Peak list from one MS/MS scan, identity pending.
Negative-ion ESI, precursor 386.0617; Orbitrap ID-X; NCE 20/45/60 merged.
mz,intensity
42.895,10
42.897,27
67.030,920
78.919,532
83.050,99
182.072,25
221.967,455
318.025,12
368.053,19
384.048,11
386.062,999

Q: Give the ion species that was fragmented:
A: [M-H]-
Q: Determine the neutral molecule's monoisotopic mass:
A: 387.0695
Q: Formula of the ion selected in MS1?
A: C17H17BrN5O-
Q: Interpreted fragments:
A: 221.967 C8H5BrN3-; 78.919 Br-; 67.030 C3H3N2-
Q: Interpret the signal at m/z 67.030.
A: C3H3N2-
Q: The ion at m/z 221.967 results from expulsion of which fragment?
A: C9H12N2O
Q: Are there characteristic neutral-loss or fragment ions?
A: 78.919 = bromide
Q: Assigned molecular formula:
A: C17H18BrN5O
Q: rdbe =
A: 11
Q: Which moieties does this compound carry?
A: alcohol; pyridine; imidazole; aryl bromide
Q: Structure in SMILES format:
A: OC1CC(Cn2ccnc2)CC1Nc1nccc2c(Br)cncc12
